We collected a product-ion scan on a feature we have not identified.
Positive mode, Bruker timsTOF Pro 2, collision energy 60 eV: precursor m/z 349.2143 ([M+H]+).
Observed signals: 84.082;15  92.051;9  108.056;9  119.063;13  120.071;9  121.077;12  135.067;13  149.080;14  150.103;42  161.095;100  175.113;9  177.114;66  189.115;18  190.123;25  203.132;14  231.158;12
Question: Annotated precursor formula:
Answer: C20H25N6+
Question: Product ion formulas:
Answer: 190.123 C10H14N4+; 189.115 C10H13N4+; 177.114 C9H13N4+; 161.095 C9H11N3+; 150.103 C8H12N3+
Question: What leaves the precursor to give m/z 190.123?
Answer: C10H11N2
Question: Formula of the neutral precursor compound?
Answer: C20H24N6
Question: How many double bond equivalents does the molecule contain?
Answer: 12
Question: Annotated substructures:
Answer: aniline nitrogen; benzene ring; pyrrolidine; imidazole; pyrimidine
Question: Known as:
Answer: 6-{2-[(1H-1,3-benzodiazol-1-yl)methyl]pyrrolidin-1-yl}-N-(cyclopropylmethyl)pyrimidin-4-amine
Question: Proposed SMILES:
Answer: c1(NCC2CC2)cc(N2CCCC2Cn2cnc3ccccc32)ncn1
